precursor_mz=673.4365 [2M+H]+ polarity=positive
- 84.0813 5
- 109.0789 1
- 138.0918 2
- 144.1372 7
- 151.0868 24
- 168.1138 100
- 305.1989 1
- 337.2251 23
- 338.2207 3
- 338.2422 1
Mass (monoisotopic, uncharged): 336.2161
Assigned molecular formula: C17H28N4O3
Parent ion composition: C34H57N8O6+
Main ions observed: 337.2251 C17H29N4O3+; 168.1138 C8H14N3O+; 151.0868 C8H11N2O+; 144.1372 C8H18NO+; 84.0813 C5H10N+
Which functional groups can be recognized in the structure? methoxy; urea
Connectivity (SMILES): COCCC1(CNC(=O)NC2(c3noc(C)n3)CCCC2)CCC1
Which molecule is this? 3-{[1-(2-methoxyethyl)cyclobutyl]methyl}-1-[1-(5-methyl-1,2,4-oxadiazol-3-yl)cyclopentyl]urea
Instrument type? Bruker timsTOF Pro 2
Collision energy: 40 eV
Collision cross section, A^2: 259.4
